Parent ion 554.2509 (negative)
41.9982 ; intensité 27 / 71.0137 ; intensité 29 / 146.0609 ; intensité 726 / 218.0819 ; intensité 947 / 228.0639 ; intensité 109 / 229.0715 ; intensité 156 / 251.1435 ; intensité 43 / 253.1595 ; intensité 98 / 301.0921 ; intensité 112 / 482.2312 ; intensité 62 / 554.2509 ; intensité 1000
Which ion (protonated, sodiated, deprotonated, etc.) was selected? [M-H]-
Formulas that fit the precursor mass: C28H43FNO5PS (-0.3 ppm), C38H34FNO2 (+1.5 ppm), C30H38F5NOS (-2.3 ppm), C32H36F3NO4 (-2.6 ppm), C25H39ClFN7O2S (+4.2 ppm); 162 CHNOPSFCl formulas within 5 ppm
What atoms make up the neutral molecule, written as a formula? C32H36F3NO4
Best-matching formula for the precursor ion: C32H35F3NO4-
Elucidated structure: Cc1cc(OC(CCC(F)(F)F)c2ccc(C(=O)NCCC(=O)O)cc2)cc(C)c1-c1ccc(C(C)(C)C)cc1
What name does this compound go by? Adomeglivant
Instrument: Orbitrap ID-X
Which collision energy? NCE 20/45/60 merged
